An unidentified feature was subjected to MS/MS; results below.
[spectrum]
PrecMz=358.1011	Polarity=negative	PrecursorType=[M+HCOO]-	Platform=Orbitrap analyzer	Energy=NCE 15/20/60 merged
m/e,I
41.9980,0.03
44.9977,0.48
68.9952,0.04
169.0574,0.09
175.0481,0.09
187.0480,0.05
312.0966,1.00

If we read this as [M+HCOO]-, the neutral should be 358.1011 - 44.9982 = 313.1029 Da.
Within 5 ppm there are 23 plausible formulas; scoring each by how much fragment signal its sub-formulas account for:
C14H14F3N3O2 -2.9 ppm, 100%
C9H20FN5O2S2 -4.3 ppm, 98%
C15H18F2NO2P -4.6 ppm, 98%
Parsimony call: C14H14F3N3O2 (-2.9 ppm, RDBE 8) beats C9H20FN5O2S2, which covers the fragments equally but needs more heteroatom kinds.
So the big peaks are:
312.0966 C14H13F3N3O2-, loss of formic acid from the adduct (CH2O2)
187.0480 C8H6F3N2-, loss of C7H9NO4
175.0481 C7H6F3N2-, loss of C8H9NO4
169.0574 C8H7F2N2-, loss of C7H8FNO4
68.9952 CF3-, loss of C14H15N3O4
41.9980 CNO-, loss of C14H15F3N2O3; cyanate
Confirmed: O=C(Cn1nc(C(F)(F)F)cc1C1CC1)NCc1ccco1 (C14H14F3N3O2).
